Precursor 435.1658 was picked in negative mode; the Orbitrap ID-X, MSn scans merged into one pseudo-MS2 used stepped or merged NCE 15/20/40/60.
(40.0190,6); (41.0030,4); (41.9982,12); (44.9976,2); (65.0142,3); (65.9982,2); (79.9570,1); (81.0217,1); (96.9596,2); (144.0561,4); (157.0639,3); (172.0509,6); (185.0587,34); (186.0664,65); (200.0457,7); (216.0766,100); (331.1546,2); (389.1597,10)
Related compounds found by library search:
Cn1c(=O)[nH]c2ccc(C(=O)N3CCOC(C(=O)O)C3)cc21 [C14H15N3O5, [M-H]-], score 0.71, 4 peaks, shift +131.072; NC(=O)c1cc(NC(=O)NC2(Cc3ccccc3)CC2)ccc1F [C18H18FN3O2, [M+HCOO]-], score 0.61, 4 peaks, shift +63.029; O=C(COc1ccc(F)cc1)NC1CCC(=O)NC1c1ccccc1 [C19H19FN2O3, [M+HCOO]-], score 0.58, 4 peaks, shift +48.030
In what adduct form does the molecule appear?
[M+HCOO]-
Give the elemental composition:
C22H22N4O3
What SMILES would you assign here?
COCc1cc(=O)n(CC(=O)Nc2ccc3c(c2)CCC3)c(-c2ccncc2)n1
